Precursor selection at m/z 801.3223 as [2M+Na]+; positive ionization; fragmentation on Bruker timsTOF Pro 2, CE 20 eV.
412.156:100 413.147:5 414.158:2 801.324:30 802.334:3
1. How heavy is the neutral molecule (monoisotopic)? 389.1663
2. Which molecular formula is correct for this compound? C19H21F2N5O2
3. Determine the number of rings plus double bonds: 11
